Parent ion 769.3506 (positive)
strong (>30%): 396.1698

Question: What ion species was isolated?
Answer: [2M+Na]+
Question: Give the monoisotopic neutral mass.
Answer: 373.1802
Question: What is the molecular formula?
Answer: C20H24FN3O3
Question: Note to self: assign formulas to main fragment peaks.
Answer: 396.1698 C20H24FN3NaO3+
Question: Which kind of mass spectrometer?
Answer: Bruker timsTOF Pro 2
Question: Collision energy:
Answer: 40 eV
Question: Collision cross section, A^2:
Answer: 269.7
